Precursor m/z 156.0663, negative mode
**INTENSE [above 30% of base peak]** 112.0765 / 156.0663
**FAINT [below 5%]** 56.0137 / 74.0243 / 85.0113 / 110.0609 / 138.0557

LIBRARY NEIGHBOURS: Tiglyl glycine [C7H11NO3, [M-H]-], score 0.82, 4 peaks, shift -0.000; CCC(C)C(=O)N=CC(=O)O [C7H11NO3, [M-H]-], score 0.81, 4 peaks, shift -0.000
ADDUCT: [M-H]-
FORMULA: C7H11NO3
FRAGMENTS: 112.0765 C6H10NO-
NEUTRAL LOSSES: CO2 (carbon dioxide) to 112.0765
DIAGNOSTIC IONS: 74.0243 = glycinate
SMILES: CC1CC1C(=O)NCC(=O)O
INSTRUMENT: Orbitrap ID-X
COLLISION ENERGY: 20% (normalized)
